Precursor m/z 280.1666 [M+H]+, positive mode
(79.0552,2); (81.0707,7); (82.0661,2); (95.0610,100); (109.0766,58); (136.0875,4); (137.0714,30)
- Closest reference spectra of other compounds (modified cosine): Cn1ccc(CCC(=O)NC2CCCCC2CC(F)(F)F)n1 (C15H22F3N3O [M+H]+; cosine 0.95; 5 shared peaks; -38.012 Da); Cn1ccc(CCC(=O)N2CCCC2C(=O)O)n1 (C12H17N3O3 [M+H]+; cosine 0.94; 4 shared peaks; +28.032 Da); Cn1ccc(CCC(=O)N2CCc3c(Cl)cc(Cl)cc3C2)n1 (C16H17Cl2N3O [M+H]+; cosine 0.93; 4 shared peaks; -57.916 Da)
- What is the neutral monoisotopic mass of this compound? 279.1583
- Formula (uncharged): C14H21N3O3
- Can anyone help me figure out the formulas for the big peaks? 137.0714 C7H9N2O+, 109.0766 C6H9N2+, 95.0610 C5H7N2+
- SMILES: Cn1ccc(CCC(=O)NC2CCC(C(=O)O)CC2)n1
- Instrument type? Bruker timsTOF Pro 2
- Collision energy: 40 eV
- Collision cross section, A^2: 172.3
